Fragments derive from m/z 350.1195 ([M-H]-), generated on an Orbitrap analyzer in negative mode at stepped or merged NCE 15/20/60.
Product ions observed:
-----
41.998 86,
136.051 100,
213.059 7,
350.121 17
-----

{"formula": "C16H19ClFN5O", "precursor_ion": "C16H18ClFN5O-", "fragments": "136.051 C6H6N3O-, 41.998 CNO-", "diagnostic_ions": "41.998 = cyanate", "smiles": "Cc1cc(CNC(=O)N2CCN(c3ccc(F)cc3Cl)CC2)n[nH]1"}
